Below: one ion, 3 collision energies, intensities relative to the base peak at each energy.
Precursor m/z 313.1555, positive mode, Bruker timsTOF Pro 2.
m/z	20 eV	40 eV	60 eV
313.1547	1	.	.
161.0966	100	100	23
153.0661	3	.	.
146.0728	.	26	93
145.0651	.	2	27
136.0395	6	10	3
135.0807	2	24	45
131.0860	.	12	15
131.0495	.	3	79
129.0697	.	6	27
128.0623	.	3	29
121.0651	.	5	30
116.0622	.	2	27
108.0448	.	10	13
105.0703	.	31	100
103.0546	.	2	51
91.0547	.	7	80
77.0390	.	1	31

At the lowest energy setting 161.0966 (C11H13O+) is the base peak; at the highest, 105.0703 (C8H9+) is.
{"adduct": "[M+H]+", "formula": "C18H20N2O3", "smiles": "C1CCN(C(=O)c2ncoc2C2CC2)Cc2ccc(OC)cc21"}
